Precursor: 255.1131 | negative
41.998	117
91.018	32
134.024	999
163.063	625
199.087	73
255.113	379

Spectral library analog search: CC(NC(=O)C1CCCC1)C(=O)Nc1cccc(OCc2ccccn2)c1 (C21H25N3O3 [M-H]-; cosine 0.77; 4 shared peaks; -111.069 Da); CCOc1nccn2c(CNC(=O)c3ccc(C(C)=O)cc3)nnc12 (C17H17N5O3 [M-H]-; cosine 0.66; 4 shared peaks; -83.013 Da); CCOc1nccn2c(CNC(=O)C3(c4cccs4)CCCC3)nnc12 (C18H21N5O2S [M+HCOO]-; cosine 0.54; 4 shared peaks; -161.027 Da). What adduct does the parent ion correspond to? [M-H]-. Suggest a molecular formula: C15H16N2O2. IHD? 9. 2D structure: c1cc(NC(=O)CC)cc(OCc2cccnc2)c1. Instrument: Orbitrap ID-X. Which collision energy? merged NCE 20/30/60.
